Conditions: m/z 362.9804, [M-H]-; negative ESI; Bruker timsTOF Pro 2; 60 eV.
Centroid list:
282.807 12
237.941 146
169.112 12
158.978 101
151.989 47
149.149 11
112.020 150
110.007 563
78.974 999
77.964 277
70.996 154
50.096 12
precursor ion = C13H13Cl2N2O2S2-
formula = C13H14Cl2N2O2S2
rdbe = 7
smiles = Cc1cnc(CCNS(=O)(=O)Cc2cc(Cl)cc(Cl)c2)s1
name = 1-(3,5-dichlorophenyl)-N-[2-(5-methyl-1,3-thiazol-2-yl)ethyl]methanesulfonamide
